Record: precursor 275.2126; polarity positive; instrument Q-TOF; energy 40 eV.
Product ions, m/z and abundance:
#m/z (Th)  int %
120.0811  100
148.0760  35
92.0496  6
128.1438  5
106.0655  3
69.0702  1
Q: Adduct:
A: [M+H]+
Q: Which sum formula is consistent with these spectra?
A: C17H26N2O
Q: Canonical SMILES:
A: CC(C)C1CCCCN1C(=O)CCCc1ccccn1
